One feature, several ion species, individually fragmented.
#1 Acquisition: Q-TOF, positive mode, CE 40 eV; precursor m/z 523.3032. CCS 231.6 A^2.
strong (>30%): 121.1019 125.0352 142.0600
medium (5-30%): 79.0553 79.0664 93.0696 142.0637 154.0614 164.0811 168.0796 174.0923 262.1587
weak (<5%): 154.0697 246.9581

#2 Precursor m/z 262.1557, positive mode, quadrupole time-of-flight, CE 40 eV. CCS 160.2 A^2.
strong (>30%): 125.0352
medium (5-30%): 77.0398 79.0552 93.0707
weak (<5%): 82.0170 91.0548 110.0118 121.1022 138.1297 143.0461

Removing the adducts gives 261.1480 from 523.3032 as [2M+H]+, 261.1484 from 262.1557 as [M+H]+.
Q: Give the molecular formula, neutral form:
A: C14H19N3O2
Q: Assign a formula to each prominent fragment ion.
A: from the [M+H]+ precursor, 125.0352 C5H5N2O2+; 110.0118 C4H2N2O2+; 93.0707 C7H9+; 79.0552 C6H7+; 77.0398 C6H5+
Q: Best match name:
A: 1-cyclopropyl-2-(5-methoxy-1H-pyrazole-3-carbonyl)-2-azaspiro[3.3]heptane
Q: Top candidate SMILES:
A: COc1cc(C(=O)N2CC3(CCC3)C2C2CC2)n[nH]1
